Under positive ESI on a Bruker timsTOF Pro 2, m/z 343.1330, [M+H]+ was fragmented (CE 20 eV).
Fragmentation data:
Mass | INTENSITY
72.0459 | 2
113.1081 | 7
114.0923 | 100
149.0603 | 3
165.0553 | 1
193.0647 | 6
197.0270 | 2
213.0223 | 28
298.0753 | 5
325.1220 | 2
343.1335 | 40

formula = C15H22N2O5S
smiles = CN(C)C(=O)CCCNS(=O)(=O)c1ccc2c(c1)OCCCO2
